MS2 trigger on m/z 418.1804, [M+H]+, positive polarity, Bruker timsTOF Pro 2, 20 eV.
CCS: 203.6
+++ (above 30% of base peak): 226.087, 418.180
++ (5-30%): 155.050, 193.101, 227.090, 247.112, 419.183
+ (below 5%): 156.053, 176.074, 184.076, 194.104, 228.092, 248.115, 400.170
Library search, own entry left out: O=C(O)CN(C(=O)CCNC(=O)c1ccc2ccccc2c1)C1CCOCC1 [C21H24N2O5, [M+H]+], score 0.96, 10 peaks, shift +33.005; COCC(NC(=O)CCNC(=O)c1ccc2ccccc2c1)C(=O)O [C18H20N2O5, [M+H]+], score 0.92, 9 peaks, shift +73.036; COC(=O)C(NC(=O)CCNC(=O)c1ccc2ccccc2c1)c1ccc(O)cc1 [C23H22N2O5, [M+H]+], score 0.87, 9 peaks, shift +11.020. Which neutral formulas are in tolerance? C21H27N3O4S (+2.1 ppm), C23H25F2NO4 (-4.9 ppm), C9H24F5N9O2S (+9.0 ppm), C13H26F3N7O3S (-9.3 ppm), C16H25ClFN7O3 (+9.5 ppm); 127 CHNOPSFCl formulas within 10 ppm. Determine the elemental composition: C21H27N3O4S. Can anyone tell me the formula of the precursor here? C21H28N3O4S+. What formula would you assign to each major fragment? 226.087 C14H12NO2+, 176.074 C7H14NO2S+, 155.050 C11H7O+. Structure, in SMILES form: CCS(=O)(=O)N1CCC(NC(=O)CCNC(=O)c2ccc3ccccc3c2)CC1.
